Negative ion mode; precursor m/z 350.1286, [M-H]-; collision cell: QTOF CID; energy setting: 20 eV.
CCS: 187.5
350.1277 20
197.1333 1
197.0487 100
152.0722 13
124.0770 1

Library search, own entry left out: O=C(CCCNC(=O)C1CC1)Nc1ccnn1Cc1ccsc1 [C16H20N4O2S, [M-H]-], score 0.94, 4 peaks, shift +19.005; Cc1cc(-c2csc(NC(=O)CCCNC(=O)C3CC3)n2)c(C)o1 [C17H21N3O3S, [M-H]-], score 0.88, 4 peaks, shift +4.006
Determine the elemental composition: C17H22ClN3O3
Main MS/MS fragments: 197.0487 C9H10ClN2O-, 152.0722 C8H10NO2-
Suggested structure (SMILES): CN(C)C(=O)c1cc(NC(=O)CCCNC(=O)C2CC2)ccc1Cl
